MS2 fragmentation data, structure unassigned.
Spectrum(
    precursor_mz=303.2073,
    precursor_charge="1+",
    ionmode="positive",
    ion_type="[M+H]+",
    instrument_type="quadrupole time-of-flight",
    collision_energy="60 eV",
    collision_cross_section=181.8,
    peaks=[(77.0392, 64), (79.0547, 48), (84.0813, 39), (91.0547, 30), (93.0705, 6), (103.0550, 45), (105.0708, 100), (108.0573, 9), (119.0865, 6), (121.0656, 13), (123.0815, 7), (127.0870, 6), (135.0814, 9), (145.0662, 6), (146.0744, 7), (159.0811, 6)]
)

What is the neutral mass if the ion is [M+H]+? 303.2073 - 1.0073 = 302.2000 Da.
10 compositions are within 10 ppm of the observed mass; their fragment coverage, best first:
C18H26N2O2 +2.0 ppm, 100%
C11H26N8S -0.3 ppm, 86%
C11H23FN8O +7.1 ppm, 86%
C13H27ClN6 +4.8 ppm, 37%
Given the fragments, C18H26N2O2 is the most plausible formula (+2.0 ppm; RDBE 7).
My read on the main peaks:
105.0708 C8H9+, loss of C10H18N2O2
103.0550 C8H7+, loss of C10H20N2O2
84.0813 C5H10N+, loss of C13H17NO2; tetrahydropyridinium (piperidine type)
79.0547 C6H7+, loss of C12H20N2O2
77.0392 C6H5+, loss of C12H22N2O2; phenyl
Substructure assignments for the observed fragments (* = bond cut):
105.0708 *c1cc(C)ccc1C
103.0550 *c1cc(C)ccc1C
84.0813 *C1CCN(*)CC1
Best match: Cc1ccc(C)c(OC2CCN(C(=O)NCC3CC3)CC2)c1 [C18H26N2O2]
